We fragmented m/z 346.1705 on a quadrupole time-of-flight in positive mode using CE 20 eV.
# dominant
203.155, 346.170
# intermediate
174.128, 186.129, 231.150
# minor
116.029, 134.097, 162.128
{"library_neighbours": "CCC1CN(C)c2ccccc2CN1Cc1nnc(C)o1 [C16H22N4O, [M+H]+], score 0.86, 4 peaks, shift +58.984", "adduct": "[M+H]+", "candidate_formulas": "C13H26ClF2N3O3 (+0.4 ppm), C17H23N5OS (+2.6 ppm), C16H28ClN3OS (-2.7 ppm), C11H28ClN5O3S (+8.9 ppm); 46 CHNOPSFCl formulas within 10 ppm", "formula": "C17H23N5OS", "fragments": "203.155 C13H19N2+, 186.129 C13H16N+, 174.128 C12H16N+", "smiles": "Cc1nnc(NC(=O)CN2CCCC2c2cccc(N(C)C)c2)s1"}
